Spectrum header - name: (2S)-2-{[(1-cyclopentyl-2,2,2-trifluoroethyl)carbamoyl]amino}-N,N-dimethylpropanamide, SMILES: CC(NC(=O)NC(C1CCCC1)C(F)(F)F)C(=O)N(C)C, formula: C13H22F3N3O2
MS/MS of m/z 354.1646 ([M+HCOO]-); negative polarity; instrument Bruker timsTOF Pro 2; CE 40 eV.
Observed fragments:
m/z	интенсивность [%]	отнесение
68.997	19.5	CF3-
92.052	6.4
93.053	5.8
94.067	79.9
141.064	7.2	C4H8F3N2-
141.068	4.4
141.070	8.2
146.078	100.0	C7H10F2N-
193.101	5.9
203.083	2.5
238.155	4.3	C12H20N3O2-
263.104	5.9
CCS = 175.0
